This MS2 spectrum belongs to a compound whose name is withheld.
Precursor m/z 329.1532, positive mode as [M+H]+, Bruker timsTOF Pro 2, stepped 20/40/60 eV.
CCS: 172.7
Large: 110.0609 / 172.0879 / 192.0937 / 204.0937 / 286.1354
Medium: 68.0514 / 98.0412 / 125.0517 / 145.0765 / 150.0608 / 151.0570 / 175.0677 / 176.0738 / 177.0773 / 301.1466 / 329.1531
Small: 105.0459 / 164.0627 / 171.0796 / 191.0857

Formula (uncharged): C16H17FN6O
SMILES: Cc1noc(C)c1CNc1ccc(F)c(-n2nnnc2C2CC2)c1
